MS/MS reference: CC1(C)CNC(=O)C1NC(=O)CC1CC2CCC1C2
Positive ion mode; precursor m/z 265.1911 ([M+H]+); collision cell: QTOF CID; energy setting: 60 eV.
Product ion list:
**s 30-100%** 67.0549 [C5H7+]	72.0813 [C4H10N+]	95.0862 [C7H11+]
**m 5-30%** 65.0387 [C5H5+]	77.0384 [C6H5+]	79.0547 [C6H7+]	81.0702 [C6H9+]	93.0711 [C7H9+]	109.1015 [C8H13+]	111.0922 [C6H11N2+]
**w 0-5%** 91.0548 [C7H7+]	96.0689 [C5H8N2+]	107.0856 [C8H11+]
CCS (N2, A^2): 166.4
